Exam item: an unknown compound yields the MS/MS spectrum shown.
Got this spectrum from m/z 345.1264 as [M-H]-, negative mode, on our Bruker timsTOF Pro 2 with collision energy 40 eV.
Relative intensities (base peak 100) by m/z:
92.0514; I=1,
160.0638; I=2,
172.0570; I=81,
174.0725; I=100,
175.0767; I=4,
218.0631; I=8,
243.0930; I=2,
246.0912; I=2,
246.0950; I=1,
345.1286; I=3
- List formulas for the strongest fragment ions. 174.0725 C11H9FN-, 172.0570 C11H7FN-
- Can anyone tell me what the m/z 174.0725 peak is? C11H9FN-
- Neutral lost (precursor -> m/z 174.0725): C7H9NO4
- What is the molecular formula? C18H19FN2O4
- IHD? 10
- Propose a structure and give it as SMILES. Cn1c(C(=O)N2CCOC(C)(C(=O)O)C2)ccc1-c1ccc(F)cc1
- Molecule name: 4-[5-(4-fluorophenyl)-1-methyl-1H-pyrrole-2-carbonyl]-2-methylmorpholine-2-carboxylic acid
